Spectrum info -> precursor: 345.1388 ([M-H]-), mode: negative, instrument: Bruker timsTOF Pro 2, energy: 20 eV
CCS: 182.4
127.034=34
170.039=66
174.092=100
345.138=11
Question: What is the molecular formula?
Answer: C17H22N4O2S
Question: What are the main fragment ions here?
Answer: 174.092 C11H12NO-, 170.039 C6H8N3OS-, 127.034 C5H7N2S-
Question: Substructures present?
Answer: amide, urea, benzene ring, thiazole
Question: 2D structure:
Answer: CCC(=O)Nc1ccc(C(C)NC(=O)NCc2scnc2C)cc1
